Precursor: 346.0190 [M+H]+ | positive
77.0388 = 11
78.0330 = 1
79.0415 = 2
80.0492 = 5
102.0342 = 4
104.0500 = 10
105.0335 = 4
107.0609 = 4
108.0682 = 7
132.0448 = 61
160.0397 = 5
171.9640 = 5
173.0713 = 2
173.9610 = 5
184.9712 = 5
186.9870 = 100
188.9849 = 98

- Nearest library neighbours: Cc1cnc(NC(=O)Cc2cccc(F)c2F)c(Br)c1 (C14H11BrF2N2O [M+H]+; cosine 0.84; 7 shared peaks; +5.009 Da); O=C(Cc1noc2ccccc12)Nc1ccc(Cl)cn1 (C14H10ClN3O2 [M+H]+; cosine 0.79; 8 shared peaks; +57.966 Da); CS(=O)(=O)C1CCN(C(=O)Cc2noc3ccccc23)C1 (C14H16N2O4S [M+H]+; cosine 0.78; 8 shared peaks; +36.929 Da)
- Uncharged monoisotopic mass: 345.0113
- Anyone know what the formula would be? C15H12BrN3O2
- Structure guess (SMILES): CN(C(=O)Cc1noc2ccccc12)c1ncccc1Br
- MS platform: Bruker timsTOF Pro 2
- CE: 40 eV
- Collision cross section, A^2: 165.6
